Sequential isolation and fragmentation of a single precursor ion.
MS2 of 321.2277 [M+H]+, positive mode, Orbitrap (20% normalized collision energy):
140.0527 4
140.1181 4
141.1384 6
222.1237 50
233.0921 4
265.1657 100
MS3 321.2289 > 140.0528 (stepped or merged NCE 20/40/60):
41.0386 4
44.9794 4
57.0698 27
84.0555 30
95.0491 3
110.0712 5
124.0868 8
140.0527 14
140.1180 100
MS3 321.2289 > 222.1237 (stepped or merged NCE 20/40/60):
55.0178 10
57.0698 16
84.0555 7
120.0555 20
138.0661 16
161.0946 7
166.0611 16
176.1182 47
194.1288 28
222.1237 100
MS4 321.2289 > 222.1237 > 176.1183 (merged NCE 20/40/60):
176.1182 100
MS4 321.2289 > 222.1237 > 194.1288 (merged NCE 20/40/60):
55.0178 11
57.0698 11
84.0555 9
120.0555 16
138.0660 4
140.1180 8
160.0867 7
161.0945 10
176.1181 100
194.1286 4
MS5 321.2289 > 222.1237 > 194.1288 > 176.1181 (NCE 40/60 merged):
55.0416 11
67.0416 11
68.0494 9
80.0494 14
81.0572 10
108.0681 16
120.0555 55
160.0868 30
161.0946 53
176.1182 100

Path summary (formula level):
C17H29N4O2+ -(C6H13N)-> C11H16N3O2+ -(CH2O2)-> C10H14N3+
C17H29N4O2+ -(C6H13N)-> C11H16N3O2+ -(CO)-> C10H16N3O+ -(H2O)-> C10H14N3+
formula	C17H28N4O2
smiles	CN1CC(C(=O)Nc2cc(C(C)(C)C)nn2C(C)(C)C)CC1=O
